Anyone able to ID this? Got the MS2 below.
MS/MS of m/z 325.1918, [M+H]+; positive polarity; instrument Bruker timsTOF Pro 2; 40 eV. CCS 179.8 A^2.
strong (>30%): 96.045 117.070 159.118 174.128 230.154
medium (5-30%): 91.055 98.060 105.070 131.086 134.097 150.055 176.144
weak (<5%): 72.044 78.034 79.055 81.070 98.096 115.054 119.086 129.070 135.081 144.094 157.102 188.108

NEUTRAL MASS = 324.1838
PRECURSOR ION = C20H25N2O2+
FRAGMENTS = 230.154 C15H20NO+; 176.144 C12H18N+; 174.128 C12H16N+; 159.118 C12H15+; 150.055 C8H8NO2+; 117.070 C9H9+; 98.060 C5H8NO+; 96.045 C5H6NO+
DIAGNOSTIC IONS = 91.055 = benzyl/tropylium
FORMULA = C20H24N2O2
RDBE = 10
GROUPS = amide; benzene ring; pyridine; pyrrolidine
SMILES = CC1CC(c2ccccc2)C(C)N1C(=O)CCn1ccccc1=O
NAME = 1-[3-(2,5-dimethyl-3-phenylpyrrolidin-1-yl)-3-oxopropyl]-1,2-dihydropyridin-2-one
